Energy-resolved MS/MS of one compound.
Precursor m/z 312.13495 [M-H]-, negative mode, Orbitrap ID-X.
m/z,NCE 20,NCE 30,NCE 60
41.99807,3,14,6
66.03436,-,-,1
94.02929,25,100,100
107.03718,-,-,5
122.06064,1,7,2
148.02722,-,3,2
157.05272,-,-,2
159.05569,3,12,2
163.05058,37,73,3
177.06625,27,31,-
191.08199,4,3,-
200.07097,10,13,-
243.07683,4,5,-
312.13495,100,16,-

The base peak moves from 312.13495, C17H18N3O3-, at the lowest energy to 94.02929, C5H4NO-, at the highest.
FRAGMENTS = 200.07097 C12H10NO2-; 177.06625 C9H9N2O2-; 163.05058 C8H7N2O2-; 159.05569 C9H7N2O-; 94.02929 C5H4NO-; 41.99807 CNO-
FORMULA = C17H19N3O3
SMILES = COc1cccc(N2CCN(C(=O)c3cccc(=O)[nH]3)CC2)c1
